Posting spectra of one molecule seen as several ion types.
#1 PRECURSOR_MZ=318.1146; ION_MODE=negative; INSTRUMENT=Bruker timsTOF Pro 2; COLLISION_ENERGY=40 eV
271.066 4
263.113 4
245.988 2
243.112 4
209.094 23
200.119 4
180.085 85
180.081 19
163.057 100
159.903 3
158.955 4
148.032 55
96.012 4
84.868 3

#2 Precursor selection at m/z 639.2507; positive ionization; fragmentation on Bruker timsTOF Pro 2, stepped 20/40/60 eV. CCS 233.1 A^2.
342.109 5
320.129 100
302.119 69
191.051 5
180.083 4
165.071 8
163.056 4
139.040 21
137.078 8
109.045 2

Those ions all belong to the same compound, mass 319.1219 from 318.1146 as [M-H]-; 319.1217 from 639.2507 as [2M+H]+.
Question: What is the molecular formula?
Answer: C17H18FNO4
Question: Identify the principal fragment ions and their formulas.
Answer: from the [M-H]- precursor, 271.066 C15H10FNO3-; 163.057 C10H8FO-; 148.032 C9H5FO-
Question: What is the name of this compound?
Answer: 5-({2-[(3-fluorophenyl)methyl]propanamido}methyl)-3-methylfuran-2-carboxylic acid
Question: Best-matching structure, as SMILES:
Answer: Cc1cc(CNC(=O)C(C)Cc2cccc(F)c2)oc1C(=O)O
